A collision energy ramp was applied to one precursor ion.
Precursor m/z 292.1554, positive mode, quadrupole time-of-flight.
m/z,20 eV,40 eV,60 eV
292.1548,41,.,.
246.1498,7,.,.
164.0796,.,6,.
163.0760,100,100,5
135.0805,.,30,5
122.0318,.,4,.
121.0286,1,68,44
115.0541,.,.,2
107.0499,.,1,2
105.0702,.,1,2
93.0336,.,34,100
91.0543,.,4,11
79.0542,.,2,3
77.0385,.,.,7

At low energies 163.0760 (C10H11O2+) dominates the spectrum; 93.0336 (C6H5O+) does so at high energies.
What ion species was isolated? [M+H]+. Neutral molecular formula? C16H21NO4. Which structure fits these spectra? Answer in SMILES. CCCOc1cccc(C(=O)N2CCC(C)(C(=O)O)C2)c1.
